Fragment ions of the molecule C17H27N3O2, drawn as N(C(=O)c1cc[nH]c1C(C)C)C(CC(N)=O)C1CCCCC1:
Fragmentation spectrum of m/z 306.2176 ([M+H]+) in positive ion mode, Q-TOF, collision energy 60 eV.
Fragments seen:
up to 5%	68.051; 107.074
5 to 30%	91.055; 92.051; 94.030; 95.087; 112.113; 118.066
over 30%	80.050; 93.058; 108.082; 121.053; 136.076
